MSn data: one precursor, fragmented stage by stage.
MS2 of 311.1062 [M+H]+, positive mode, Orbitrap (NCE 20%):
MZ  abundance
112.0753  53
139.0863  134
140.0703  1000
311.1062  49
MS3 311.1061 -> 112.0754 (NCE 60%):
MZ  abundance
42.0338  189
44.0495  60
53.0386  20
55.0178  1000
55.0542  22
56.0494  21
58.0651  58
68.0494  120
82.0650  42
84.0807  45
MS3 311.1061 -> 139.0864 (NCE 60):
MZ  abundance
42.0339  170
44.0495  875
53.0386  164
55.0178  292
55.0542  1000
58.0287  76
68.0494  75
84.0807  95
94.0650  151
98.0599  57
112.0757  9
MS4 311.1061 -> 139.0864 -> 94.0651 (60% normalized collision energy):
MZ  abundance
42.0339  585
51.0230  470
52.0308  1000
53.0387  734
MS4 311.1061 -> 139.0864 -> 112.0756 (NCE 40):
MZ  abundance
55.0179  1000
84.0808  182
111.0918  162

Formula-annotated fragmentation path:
C14H19N2O4S+ -(C8H9NO3S)-> C6H10NO+
C14H19N2O4S+ -(C7H8O3S)-> C7H11N2O+ -(CH3NO)-> C6H8N+
C14H19N2O4S+ -(C7H8O3S)-> C7H11N2O+ -(CHN)-> C6H10NO+
Formula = C14H18N2O4S
Smiles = Cc1ccccc1S(=O)(=O)NC(=O)C1CCN(C)C(=O)C1
